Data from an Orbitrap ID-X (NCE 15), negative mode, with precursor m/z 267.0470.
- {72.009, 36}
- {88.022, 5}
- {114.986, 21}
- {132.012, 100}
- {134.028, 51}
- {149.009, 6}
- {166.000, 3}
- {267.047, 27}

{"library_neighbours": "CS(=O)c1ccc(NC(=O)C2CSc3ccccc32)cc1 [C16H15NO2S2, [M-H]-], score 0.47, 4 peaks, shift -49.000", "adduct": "[M-H]-", "neutral_mass": "268.0551", "formula": "C8H16N2O4S2", "fragments": "134.028 C4H8NO2S-, 132.012 C4H6NO2S-, 72.009 C2H2NO2-", "class": "Organic acids and derivatives > Carboxylic acids and derivatives > Amino acids, peptides, and analogues", "smiles": "NC(CCSSCCC(N)C(=O)O)C(=O)O"}
